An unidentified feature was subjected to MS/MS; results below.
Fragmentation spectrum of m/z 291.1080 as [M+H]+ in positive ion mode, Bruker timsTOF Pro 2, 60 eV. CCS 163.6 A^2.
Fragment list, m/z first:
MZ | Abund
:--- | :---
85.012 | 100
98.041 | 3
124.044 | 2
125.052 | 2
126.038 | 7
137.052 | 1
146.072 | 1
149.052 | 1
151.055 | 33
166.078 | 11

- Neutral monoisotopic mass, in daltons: 290.1001
- m/z 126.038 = C6H8NS+
- Proposed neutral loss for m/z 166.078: C6H7NS
- Identify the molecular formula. C14H15FN4S
- Double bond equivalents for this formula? 9
- Structure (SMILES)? Cc1nc(CNc2nc3cccc(F)c3n2C)c(C)s1
- Compound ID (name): N-[(2,5-dimethyl-1,3-thiazol-4-yl)methyl]-7-fluoro-1-methyl-1H-1,3-benzodiazol-2-amine
